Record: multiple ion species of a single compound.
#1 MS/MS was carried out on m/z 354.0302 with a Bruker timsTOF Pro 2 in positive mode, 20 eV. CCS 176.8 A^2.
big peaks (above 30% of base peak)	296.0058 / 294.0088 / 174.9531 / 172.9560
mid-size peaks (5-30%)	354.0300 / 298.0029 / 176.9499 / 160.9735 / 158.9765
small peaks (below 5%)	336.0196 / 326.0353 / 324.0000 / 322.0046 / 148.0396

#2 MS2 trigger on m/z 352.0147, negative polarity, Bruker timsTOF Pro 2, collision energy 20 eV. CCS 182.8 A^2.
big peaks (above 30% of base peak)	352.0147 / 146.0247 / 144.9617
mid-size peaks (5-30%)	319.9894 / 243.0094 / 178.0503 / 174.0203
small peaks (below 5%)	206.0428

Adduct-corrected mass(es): 353.0229 from 354.0302 as [M+H]+; 353.0220 from 352.0147 as [M-H]-.
formula: C16H13Cl2NO4
fragments: from the [M+H]+ precursor, 294.0088 C14H10Cl2NO2+; 172.9560 C7H3Cl2O+; 148.0396 C8H6NO2+
name: methyl 2-[3-(2,5-dichlorobenzamido)phenoxy]acetate
smiles: COC(=O)COc1cccc(NC(=O)c2cc(Cl)ccc2Cl)c1
